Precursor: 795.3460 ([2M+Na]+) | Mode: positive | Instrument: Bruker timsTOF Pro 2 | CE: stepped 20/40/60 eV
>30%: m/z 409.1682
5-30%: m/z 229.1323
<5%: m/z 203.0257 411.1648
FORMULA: C20H26N4O2S
GROUPS: aniline nitrogen; urea; benzene ring; piperazine; thiazole
SMILES: CCOc1ccccc1N1CCN(C(=O)NC(c2nccs2)C2CC2)CC1
